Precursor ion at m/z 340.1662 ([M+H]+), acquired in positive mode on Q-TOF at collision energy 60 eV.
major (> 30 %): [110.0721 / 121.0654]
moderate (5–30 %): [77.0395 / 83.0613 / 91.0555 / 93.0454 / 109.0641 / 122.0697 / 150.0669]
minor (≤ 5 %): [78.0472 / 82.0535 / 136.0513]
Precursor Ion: C19H22N3O3+
Fragments: 150.0669 C7H8N3O+, 121.0654 C8H9O+, 110.0721 C5H8N3+, 109.0641 C7H9O+, 93.0454 C5H5N2+
Formula: C19H21N3O3
Groups: amide, methoxy, benzene ring, pyridine
Smiles: COc1ccc(CCC(=O)Nc2ccc(NC(=O)C3CC3)nc2)cc1
